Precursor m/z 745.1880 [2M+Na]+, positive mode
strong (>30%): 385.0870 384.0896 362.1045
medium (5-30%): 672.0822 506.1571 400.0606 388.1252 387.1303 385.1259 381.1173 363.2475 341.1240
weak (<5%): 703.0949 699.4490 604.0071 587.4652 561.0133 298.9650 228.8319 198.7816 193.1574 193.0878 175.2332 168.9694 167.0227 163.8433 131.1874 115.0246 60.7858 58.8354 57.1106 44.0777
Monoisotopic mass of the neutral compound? 361.0984. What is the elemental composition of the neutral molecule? C18H19NO5S. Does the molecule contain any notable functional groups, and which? carboxylic acid, alcohol, aniline nitrogen, sulfonamide, benzene ring. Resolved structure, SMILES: Cc1cc(S(=O)(=O)N2CC(O)Cc3ccccc32)cc(C(=O)O)c1C. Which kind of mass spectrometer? Bruker timsTOF Pro 2. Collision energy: stepped 20/40/60 eV. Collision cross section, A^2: 261.6.
